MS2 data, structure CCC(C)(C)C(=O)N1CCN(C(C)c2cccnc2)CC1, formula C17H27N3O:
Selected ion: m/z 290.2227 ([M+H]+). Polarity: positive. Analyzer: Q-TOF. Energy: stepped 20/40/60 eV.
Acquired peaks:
S above 30% of base peak: 71.086 / 106.065 / 108.081 / 290.223
M 5-30%: 78.034 / 185.165
Collision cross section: 175.1
